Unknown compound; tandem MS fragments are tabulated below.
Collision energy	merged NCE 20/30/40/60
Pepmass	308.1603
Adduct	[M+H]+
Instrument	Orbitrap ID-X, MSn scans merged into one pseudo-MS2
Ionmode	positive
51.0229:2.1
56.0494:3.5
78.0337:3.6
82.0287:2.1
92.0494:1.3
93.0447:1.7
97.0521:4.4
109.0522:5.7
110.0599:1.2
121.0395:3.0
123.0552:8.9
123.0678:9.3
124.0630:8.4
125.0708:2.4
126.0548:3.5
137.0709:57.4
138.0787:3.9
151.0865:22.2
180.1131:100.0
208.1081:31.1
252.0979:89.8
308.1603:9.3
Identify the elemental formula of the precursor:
C15H22N3O4+
What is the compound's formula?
C15H21N3O4
Write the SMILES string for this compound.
COc1cc(N2CCN(C(=O)OC(C)(C)C)CC2=O)ccn1
Name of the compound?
Tert-butyl 4-(2-methoxypyridin-4-yl)-3-oxopiperazine-1-carboxylate
